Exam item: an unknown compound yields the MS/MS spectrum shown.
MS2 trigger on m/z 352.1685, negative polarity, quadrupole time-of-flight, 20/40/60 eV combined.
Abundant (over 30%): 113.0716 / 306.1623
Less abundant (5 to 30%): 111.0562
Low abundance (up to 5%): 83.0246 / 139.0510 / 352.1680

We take [M+HCOO]-, so the intact neutral weighs 352.1685 - 44.9982 = 307.1703 Da.
Accurate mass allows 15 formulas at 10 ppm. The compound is C16H22FN3O2 (+2.3 ppm, 7 rings plus double bonds).
My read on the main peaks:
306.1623 C16H21FN3O2-, loss of formic acid from the adduct (CH2O2)
113.0716 C5H9N2O-, loss of C12H14FNO3
111.0562 C5H7N2O-, loss of C12H16FNO3
Portions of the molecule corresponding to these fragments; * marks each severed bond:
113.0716 *NCC(=O)NC1CC1
111.0562 *NCC(=O)NC1CC1
The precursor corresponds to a C16H22FN3O2 species with structure CC(C)(CNC(=O)NCC(=O)NC1CC1)c1ccc(F)cc1.
